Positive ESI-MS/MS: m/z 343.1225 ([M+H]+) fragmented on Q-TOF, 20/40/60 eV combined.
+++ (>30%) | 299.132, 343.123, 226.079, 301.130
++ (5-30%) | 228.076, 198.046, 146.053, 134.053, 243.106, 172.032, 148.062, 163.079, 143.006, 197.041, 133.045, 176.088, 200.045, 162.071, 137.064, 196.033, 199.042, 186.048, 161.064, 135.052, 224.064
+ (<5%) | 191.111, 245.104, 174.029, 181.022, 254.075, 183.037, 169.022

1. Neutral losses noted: CO2 (carbon dioxide) to 299.132
2. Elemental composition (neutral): C16H20ClFN2O3
3. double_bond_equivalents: 7
4. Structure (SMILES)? CCN1CCC(NC(=O)C(C)C(=O)O)C1c1ccc(Cl)c(F)c1
